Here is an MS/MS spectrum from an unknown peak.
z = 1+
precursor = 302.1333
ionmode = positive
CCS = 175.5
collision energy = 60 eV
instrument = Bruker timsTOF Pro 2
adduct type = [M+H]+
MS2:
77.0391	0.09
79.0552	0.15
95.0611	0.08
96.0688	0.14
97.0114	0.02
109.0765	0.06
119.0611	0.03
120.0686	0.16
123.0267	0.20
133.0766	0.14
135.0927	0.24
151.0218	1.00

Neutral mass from [M+H]+: 302.1333 - 1.0073 = 301.1260 Da.
For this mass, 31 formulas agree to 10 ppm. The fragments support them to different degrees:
C16H19N3OS +3.8 ppm, 100%
C12H19N3O6 -4.5 ppm, 100%
C13H17F2N3O3 +7.4 ppm, 100%
C13H23N3OS2 -7.4 ppm, 100%
Tie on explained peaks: C16H19N3OS vs C12H19N3O6. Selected C16H19N3OS at +3.8 ppm, RDBE 9.
Sub-formulas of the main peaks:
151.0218 C8H7OS+, loss of C8H13N3
135.0927 C8H11N2+, loss of C8H9NOS
133.0766 C8H9N2+, loss of C8H11NOS
123.0267 C7H7S+, loss of C9H13N3O
120.0686 C7H8N2+, loss of C9H12NOS
96.0688 C5H8N2+, loss of C11H12NOS
95.0611 C5H7N2+, loss of C11H13NOS
Likely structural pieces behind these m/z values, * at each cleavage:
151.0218 *C(=O)c1cc2c(s1)CCC2
135.0927 *C1CCc2nc(C)cn2C1
133.0766 *C1CCc2nc(C)cn2C1
123.0267 *c1cc2c(s1)CCC2
Hence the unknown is c12nc(C)cn1CC(NC(=O)c1cc3c(s1)CCC3)CC2, corresponding to C16H19N3OS.
